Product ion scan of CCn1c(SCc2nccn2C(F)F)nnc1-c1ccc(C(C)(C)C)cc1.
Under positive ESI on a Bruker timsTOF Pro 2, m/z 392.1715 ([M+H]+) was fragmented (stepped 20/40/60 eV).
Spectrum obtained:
tall (over 30%): 81.0447 [C4H5N2+]; 131.0421 [C5H5F2N2+]; 392.1732 [C19H24F2N5S+] | medium (5 to 30%): 230.1657 [C14H20N3+]; 260.1217 [C14H18N3S+] | short (up to 5%): 146.0716; 163.0138 [C5H5F2N2S+]; 205.1138
